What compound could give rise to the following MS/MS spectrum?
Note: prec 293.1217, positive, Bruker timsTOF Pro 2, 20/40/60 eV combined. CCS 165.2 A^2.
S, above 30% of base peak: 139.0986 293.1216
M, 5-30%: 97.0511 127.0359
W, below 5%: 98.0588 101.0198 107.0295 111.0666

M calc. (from [M+H]+): 293.1217 - 1.0073 = 292.1144 Da
Accurate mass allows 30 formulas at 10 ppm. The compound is C14H14F2N4O (+2.9 ppm, 9 rings plus double bonds).
Subformula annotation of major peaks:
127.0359 C7H5F2+, loss of C7H10N4O
97.0511 C3H5N4+, loss of C11H10F2O
Give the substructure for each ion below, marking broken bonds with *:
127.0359 *Cc1ccc(F)c(F)c1
ID: c1cc(F)c(F)cc1CC(=O)Nc1nnc2n1CCCC2  FORMULA: C14H14F2N4O
